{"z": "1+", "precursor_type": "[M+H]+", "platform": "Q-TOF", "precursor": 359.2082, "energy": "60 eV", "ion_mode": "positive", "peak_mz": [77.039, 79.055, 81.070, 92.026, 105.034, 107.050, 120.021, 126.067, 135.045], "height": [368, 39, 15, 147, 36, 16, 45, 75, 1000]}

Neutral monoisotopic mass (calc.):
358.2005
Best-matching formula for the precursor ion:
C19H27N4O3+
Which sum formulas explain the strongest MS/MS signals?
135.045 C8H7O2+; 92.026 C4H2N3+; 77.039 C6H5+
Fragment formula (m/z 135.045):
C8H7O2+
What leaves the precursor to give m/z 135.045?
C11H20N4O
Diagnostic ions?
135.045 = methylenedioxybenzyl or methoxybenzoyl, 105.034 = benzoyl, 77.039 = phenyl
Give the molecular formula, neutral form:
C19H26N4O3
Hydrogen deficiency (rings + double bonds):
9
Detected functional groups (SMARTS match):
amide; methoxy; benzene ring
Compound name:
N-[(1R,2R)-2-[(1,4-dimethyl-5-oxo-4,5-dihydro-1H-1,2,4-triazol-3-yl)methyl]cyclohexyl]-2-methoxybenzamide
Deduced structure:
COc1ccccc1C(=O)NC1CCCCC1Cc1nn(C)c(=O)n1C
